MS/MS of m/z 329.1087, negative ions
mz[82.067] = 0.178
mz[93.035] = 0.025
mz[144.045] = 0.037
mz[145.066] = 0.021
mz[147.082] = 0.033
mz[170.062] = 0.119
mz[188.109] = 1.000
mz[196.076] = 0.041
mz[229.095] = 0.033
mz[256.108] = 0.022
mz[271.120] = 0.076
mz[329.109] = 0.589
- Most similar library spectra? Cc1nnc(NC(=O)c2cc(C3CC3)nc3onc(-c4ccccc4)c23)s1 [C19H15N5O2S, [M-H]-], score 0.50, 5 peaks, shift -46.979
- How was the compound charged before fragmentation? [M-H]-
- Formula: C16H18N4O2S
- Common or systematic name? 3-[1-(1-benzofuran-2-yl)ethyl]-3-ethyl-1-(5-methyl-1,3,4-thiadiazol-2-yl)urea
- Tentative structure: CCN(C(=O)Nc1nnc(C)s1)C(C)c1cc2ccccc2o1
- Which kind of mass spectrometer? Bruker timsTOF Pro 2
- Which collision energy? stepped 20/40/60 eV
- Collision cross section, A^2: 186.7
